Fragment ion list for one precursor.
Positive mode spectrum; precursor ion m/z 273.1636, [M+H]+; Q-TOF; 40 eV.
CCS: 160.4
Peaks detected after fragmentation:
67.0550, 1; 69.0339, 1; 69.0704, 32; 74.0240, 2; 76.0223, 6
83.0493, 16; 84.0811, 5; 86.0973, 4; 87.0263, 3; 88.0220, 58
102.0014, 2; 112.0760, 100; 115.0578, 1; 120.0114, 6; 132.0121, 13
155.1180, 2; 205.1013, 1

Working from [M+H]+: M = 273.1636 - 1.0073 = 272.1563 Da.
Even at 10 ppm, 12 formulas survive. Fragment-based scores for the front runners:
C11H18F2N6 +0.8 ppm, 71%
C13H24N2O2S +1.7 ppm, 100%
C18H21FO -4.9 ppm, 20%
C13H21FN2O3 +9.9 ppm, 65%
C13H24N2O2S accounts for m/z 88.0220 as C3H6NS+, something the runner-up C11H18F2N6 cannot do.
Going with C13H24N2O2S here - most fragments fit it, +1.7 ppm off, RDBE 3.
Taking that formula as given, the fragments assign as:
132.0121 C4H6NO2S+, loss of C9H19N
120.0114 C3H6NO2S+, loss of C10H19N
112.0760 C6H10NO+, loss of C7H15NOS
88.0220 C3H6NS+, loss of C10H19NO2
86.0973 C5H12N+, loss of C8H13NO2S
84.0811 C5H10N+, loss of C8H15NO2S
83.0493 C5H7O+, loss of C8H18N2OS
76.0223 C2H6NS+, loss of C11H19NO2
69.0704 C5H9+, loss of C8H16N2O2S
These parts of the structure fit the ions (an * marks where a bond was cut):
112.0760 *C(=O)N1CCC(C)C1
86.0973 *N1CCC(C)C1
84.0811 *N1CCC(C)C1
Conclusion: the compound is C1CS(=O)C(C)(C)CCN1C(=O)N1CCC(C)C1, formula C13H24N2O2S.
